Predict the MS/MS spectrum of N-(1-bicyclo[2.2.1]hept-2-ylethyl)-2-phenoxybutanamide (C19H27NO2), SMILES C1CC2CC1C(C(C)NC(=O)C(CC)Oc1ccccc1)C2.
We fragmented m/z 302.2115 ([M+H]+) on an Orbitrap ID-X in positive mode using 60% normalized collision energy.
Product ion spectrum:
81.069:100[C6H9+] 107.049:40[C7H7O+] 67.054:36[C5H7+] 135.080:28[C9H11O+] 79.054:12[C6H7+] 95.049:11[C6H7O+] 123.116:5[C9H15+] 55.054:3[C4H7+] 41.038:2[C3H5+]
